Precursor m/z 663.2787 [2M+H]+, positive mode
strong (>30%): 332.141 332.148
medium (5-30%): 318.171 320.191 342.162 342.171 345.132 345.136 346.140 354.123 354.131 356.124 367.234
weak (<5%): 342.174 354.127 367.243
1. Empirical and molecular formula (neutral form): C17H21N3O2S
2. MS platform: Bruker timsTOF Pro 2
3. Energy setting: 20 eV
4. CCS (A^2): 254.1
